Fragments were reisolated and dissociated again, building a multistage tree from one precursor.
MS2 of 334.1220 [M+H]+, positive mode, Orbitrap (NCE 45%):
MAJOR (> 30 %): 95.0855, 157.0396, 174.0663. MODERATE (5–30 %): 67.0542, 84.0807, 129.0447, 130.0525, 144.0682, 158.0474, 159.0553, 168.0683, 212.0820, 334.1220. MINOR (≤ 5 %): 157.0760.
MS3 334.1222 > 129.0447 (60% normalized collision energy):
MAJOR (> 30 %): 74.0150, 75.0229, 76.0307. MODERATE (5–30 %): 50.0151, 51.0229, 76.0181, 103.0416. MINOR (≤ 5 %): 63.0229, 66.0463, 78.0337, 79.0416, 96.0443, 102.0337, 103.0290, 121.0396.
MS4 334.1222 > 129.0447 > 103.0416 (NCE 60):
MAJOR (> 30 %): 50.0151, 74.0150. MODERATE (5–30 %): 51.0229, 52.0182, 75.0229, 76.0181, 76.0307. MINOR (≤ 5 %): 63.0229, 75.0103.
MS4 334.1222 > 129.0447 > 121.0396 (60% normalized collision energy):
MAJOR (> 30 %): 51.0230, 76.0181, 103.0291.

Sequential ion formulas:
C16H20N3O3S+ -(C8H15NO3S)-> C8H5N2+ -(CN)-> C7H5N+
{"formula": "C16H19N3O3S", "smiles": "CC1(C)CC(NC(=O)c2ccnc3ccncc23)CCS1(=O)=O"}
